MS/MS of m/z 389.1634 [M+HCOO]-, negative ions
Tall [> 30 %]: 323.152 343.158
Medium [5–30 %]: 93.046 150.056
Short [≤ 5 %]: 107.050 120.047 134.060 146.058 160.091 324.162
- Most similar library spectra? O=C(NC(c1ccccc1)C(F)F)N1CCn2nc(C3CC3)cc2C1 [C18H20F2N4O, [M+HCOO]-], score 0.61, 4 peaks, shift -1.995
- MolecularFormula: C18H21FN4O2
- Main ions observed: 343.158 C18H20FN4O2-; 323.152 C18H19N4O2-; 150.056 C8H8NO2-; 93.046 C5H5N2-
- Which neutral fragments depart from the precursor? CH2O2 (formic acid from the adduct) to 343.158
- Functional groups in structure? amide, alcohol, tertiary amine, benzene ring, pyrrolidine, pyrimidine
- Structure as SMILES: O=C(NCC1CC(F)CN1Cc1cncnc1)c1cccc(CO)c1
- Instrument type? Bruker timsTOF Pro 2
- CE: stepped 20/40/60 eV
- CCS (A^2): 192.9
